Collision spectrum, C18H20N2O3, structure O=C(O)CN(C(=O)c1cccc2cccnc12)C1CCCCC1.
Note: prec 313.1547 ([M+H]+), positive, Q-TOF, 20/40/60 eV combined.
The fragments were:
156.0452 (999) = C10H6NO+
128.0505 (448) = C9H6N+
313.1553 (133) = C18H21N2O3+
231.0773 (113) = C12H11N2O3+
174.0559 (83)
101.0396 (49)
295.1445 (37) = C18H19N2O2+
267.1499 (28) = C17H19N2O+
Collision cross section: 168.7
